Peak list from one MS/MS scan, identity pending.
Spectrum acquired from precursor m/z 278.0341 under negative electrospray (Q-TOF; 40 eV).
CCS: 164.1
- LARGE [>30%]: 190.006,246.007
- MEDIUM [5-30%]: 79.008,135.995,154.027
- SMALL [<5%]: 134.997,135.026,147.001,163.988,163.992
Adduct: [M-H]-
Formula: C12H10ClN3O3
Smiles: COC(=O)c1n[nH]cc1NC(=O)c1cccc(Cl)c1
